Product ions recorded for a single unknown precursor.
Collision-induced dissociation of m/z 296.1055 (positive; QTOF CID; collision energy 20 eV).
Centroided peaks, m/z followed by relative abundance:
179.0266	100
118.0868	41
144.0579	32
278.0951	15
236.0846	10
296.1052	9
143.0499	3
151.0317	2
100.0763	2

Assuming [M+H]+, what neutral mass results? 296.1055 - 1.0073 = 295.0982 Da.
10 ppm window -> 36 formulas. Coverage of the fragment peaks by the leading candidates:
C10H15F2N3O5 +0.8 ppm, 83%
C8H17F4N3O2S +1.6 ppm, 82%
C15H18ClNO3 +2.4 ppm, 100%
C14H18NO4P +3.0 ppm, 100%
C8H15ClFN7O2 +7.6 ppm, 93%
Coverage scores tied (C15H18ClNO3, C14H18NO4P); formula set to C15H18ClNO3 (+2.4 ppm, RDBE 7).
Interpretation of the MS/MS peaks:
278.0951 C15H17ClNO2+, loss of water (H2O)
236.0846 C13H15ClNO+, loss of acetic acid (C2H4O2)
179.0266 C10H8ClO+, loss of C5H11NO2
143.0499 C10H7O+, loss of C5H12ClNO2
118.0868 C5H12NO2+, loss of C10H7ClO
Substructure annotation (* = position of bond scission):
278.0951 *C(=O)CCN(CC)C(=O)C1CC1c1ccccc1Cl
236.0846 *CN(CC)C(=O)C1CC1c1ccccc1Cl
179.0266 *C(=O)C1CC1c1ccccc1Cl
143.0499 *C(=O)C1CC1c1ccccc1*
The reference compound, CCN(CCC(=O)O)C(=O)C1CC1c1ccccc1Cl, has the formula C15H18ClNO3.
Exact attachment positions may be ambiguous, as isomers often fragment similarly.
